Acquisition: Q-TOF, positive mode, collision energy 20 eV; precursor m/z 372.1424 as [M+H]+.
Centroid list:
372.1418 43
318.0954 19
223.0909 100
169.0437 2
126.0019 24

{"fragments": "318.0954 C12H20N3O3S2+, 223.0909 C11H15N2OS+, 126.0019 C5H4NOS+", "formula": "C16H25N3O3S2", "rdbe": "6", "smiles": "Cc1nscc1C(=O)N1CCCC(N(C2CCC2)S(C)(=O)=O)CC1"}
